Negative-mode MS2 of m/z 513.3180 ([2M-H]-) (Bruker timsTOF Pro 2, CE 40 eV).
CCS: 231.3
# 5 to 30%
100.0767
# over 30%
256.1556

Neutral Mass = 257.1627
Formula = C13H23NO4
Groups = carboxylic acid; amide
Smiles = CC(C)(C)C(=O)NCC(CC1CCOC1)C(=O)O
Name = 3-(2,2-dimethylpropanamido)-2-[(oxolan-3-yl)methyl]propanoic acid
